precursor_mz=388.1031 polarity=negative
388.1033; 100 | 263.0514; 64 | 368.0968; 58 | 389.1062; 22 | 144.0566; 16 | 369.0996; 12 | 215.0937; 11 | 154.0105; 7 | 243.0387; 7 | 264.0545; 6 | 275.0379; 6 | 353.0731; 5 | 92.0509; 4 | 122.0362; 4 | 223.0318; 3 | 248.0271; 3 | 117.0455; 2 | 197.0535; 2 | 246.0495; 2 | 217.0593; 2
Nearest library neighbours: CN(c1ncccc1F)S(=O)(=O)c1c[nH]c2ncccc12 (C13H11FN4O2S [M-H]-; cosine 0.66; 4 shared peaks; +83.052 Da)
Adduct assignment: [M-H]-
How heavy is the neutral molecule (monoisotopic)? 389.1100
Which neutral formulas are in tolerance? C18H14F3N5O2 (+1.1 ppm), C12H19ClF3N5O4 (+6.7 ppm), C17H24FNO4S2 (-6.9 ppm), C9H21F5N5O2PS (+7.7 ppm); 135 CHNOPSFCl formulas within 10 ppm
What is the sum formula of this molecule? C18H14F3N5O2
Any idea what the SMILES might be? CN(CC(=O)Nc1ccc(F)c(F)c1F)C(=O)c1cnn(-c2ccccc2)n1
MS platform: Bruker timsTOF Pro 2
Collision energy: 20 eV
CCS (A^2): 187.9
